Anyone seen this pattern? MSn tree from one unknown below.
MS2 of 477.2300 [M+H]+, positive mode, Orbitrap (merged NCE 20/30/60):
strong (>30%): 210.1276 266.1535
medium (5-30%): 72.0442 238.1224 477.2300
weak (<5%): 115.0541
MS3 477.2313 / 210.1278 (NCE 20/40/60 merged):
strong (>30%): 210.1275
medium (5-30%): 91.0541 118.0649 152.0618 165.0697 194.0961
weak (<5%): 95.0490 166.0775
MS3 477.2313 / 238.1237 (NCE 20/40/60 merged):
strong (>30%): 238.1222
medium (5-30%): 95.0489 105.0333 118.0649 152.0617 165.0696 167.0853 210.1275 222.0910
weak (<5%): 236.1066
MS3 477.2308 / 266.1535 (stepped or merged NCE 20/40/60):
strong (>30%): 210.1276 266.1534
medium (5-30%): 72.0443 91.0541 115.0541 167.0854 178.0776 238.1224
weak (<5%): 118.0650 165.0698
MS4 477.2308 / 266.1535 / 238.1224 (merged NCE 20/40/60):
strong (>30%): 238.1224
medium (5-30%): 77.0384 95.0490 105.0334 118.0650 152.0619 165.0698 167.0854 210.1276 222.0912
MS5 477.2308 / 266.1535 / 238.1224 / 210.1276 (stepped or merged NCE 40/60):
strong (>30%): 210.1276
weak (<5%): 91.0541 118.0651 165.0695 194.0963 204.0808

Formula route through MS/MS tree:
C29H34ClN2O2+, minus C14H18ClNO2 gives C15H16N+
C29H34ClN2O2+, minus C13H18ClNO gives C16H16NO+
C29H34ClN2O2+, minus C11H14ClNO gives C18H20NO+, minus C2H4 gives C16H16NO+, minus CO gives C15H16N+
{"formula": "C29H33ClN2O2", "smiles": "CN(C)C(=O)C(CCN1CCC(O)(c2ccc(Cl)cc2)CC1)(c1ccccc1)c1ccccc1", "name": "loperamide"}
